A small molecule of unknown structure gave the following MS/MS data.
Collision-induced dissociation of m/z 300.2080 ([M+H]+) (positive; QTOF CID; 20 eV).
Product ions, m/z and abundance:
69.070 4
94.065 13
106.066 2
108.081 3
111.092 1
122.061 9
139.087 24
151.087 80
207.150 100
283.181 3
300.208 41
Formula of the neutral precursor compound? C18H25N3O
Suggested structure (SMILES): CC1CC(C#N)(C(=O)NCC(Nc2ccccc2)C(C)C)C1
